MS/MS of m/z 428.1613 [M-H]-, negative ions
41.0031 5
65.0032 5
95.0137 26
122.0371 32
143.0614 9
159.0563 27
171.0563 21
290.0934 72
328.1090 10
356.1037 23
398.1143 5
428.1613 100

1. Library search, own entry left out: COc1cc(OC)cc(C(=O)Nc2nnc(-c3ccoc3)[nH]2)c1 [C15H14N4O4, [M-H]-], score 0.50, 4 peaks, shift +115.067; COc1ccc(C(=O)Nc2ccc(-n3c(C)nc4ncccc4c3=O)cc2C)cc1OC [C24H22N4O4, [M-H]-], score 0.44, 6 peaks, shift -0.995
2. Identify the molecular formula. C25H23N3O4
3. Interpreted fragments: 398.1143 C23H16N3O4-; 290.0934 C17H12N3O2-; 159.0563 C9H7N2O-; 143.0614 C9H7N2-
4. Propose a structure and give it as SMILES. COc1cc(OC)cc(C(=O)Nc2ccc(-n3c(C)nc4ccccc4c3=O)cc2C)c1
5. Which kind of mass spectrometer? Orbitrap ID-X, MSn scans merged into one pseudo-MS2
6. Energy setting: NCE 20/40/60 merged
